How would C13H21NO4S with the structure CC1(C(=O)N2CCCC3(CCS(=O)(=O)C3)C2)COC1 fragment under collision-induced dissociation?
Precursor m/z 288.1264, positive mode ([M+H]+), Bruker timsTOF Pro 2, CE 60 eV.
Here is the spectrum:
77.0395 88 C6H5+
79.0552 97 C6H7+
80.0505 9 C5H6N+
81.0706 21 C6H9+
82.0656 6 C5H8N+
91.0551 100 C7H7+
93.0704 25 C7H9+
94.0655 16 C6H8N+
95.0734 5 C6H9N+
96.0813 23 C6H10N+
103.0545 9
105.0705 24 C8H9+
107.0859 10 C8H11+
108.0815 7 C7H10N+
110.0969 10 C7H12N+
122.0970 16 C8H12N+
136.0774 9
138.1283 16 C9H16N+
150.0925 8 C9H12NO+
150.1275 6 C10H16N+
